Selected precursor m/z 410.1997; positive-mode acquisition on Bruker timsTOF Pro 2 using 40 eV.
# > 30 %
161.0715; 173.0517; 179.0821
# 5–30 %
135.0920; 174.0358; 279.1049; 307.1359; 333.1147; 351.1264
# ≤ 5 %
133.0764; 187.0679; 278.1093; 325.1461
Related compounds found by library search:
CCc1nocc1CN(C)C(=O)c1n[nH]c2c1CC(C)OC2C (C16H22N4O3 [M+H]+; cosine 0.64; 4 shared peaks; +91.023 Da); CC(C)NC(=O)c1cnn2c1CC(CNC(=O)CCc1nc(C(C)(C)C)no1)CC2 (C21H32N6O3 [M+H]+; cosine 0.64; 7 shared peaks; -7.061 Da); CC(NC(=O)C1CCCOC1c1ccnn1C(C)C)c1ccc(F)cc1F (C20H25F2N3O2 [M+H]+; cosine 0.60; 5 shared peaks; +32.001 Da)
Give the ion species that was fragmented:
[M+H]+
Possible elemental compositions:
C20H29FN3O3P (-1.5 ppm), C22H24FN5O2 (+2.5 ppm), C19H30F3NO3S (+6.3 ppm), C14H25F2N7O5 (+9.5 ppm); 89 CHNOPSFCl formulas within 10 ppm
Molecular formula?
C22H24FN5O2
Canonical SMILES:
CC(C)NC(=O)c1cnn2c1CC(CNC(=O)c1cc(F)cc3cccnc13)CC2
